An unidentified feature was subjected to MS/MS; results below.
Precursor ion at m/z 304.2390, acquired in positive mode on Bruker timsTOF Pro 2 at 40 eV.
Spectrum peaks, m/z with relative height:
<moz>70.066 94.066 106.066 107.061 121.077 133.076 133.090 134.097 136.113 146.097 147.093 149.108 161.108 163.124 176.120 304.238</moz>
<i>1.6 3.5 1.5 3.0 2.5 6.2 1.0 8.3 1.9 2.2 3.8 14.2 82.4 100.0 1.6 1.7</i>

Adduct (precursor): [M+H]+. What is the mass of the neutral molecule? 303.2311. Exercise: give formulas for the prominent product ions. 163.124 C10H15N2+; 161.108 C10H13N2+; 149.108 C9H13N2+; 147.093 C9H11N2+; 133.076 C8H9N2+; 107.061 C6H7N2+; 94.066 C6H8N+. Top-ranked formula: C18H29N3O. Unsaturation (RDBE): 6. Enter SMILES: CC(C)C1OCCC1CNCc1ccc(N2CCCC2)nc1. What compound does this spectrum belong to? {[(2R,3R)-2-(propan-2-yl)oxolan-3-yl]methyl}({[6-(pyrrolidin-1-yl)pyridin-3-yl]methyl})amine.
